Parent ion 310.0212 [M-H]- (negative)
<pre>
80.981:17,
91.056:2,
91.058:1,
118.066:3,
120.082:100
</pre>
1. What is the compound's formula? C13H13NO4S2
2. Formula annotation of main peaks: 120.082 C8H10N-, 80.981 C4HS-
3. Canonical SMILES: Cc1cccc(N(C)S(=O)(=O)c2cc(C(=O)O)cs2)c1
4. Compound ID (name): 5-[methyl(3-methylphenyl)sulfamoyl]thiophene-3-carboxylic acid
5. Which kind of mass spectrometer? Bruker timsTOF Pro 2
6. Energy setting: 60 eV
7. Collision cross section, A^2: 168.0
